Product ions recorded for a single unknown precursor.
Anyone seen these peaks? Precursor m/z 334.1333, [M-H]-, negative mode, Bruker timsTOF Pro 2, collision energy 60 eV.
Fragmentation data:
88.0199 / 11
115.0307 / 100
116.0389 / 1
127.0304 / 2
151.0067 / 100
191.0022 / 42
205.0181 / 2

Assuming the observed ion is [M-H]-, M is 334.1333 + 1.0073 = 335.1406 Da.
Accurate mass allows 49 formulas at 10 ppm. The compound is C17H22ClN3O2 (+1.6 ppm, 8 rings plus double bonds).
Interpreting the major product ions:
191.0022 C9H4ClN2O-, loss of C8H17NO
151.0067 C7H4ClN2-, loss of C10H17NO2
115.0307 C7H3N2-, loss of C10H18ClNO2
88.0199 C6H2N-, loss of C11H19ClN2O2
Fragment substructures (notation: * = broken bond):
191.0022 *CC(=O)Nc1ccc(C#N)c(Cl)c1
151.0067 *Nc1ccc(C#N)c(Cl)c1
115.0307 *Nc1ccc(C#N)c(*)c1
Compound: N#Cc1ccc(NC(=O)CCN2CCCCC2CCO)cc1Cl; Formula: C17H22ClN3O2
